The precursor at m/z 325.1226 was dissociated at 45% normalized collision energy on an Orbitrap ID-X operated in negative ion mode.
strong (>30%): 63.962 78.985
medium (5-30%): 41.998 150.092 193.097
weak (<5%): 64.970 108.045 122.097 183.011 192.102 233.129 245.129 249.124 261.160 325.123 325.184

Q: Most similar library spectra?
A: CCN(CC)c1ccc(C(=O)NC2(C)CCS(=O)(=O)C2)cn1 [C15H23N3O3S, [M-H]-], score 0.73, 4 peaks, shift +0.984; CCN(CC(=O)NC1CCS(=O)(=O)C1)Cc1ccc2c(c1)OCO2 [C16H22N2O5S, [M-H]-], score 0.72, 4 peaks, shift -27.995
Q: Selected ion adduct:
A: [M-H]-
Q: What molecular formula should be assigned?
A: C15H22N2O4S
Q: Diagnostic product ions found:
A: 41.998 = cyanate
Q: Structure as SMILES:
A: CC(C)Cc1cc(C(=O)NC2(C)CCS(=O)(=O)C2)cc(=O)[nH]1
